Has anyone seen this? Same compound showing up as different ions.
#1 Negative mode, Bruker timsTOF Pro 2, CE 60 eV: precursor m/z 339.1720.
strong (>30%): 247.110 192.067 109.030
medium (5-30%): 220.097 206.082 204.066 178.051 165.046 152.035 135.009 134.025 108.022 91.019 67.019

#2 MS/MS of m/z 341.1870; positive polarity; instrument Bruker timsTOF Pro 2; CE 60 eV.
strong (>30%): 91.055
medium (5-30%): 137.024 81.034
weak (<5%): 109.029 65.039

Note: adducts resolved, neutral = 340.1793 from 339.1720 as [M-H]-; 340.1797 from 341.1870 as [M+H]+.
{"formula": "C20H24N2O3", "fragments": "from the [M+H]+ precursor, 137.024 C7H5O3+; 91.055 C7H7+; 81.034 C5H5O+", "smiles": "O=C(NCC1CCCN(Cc2ccccc2)C1)c1ccc(O)cc1O"}
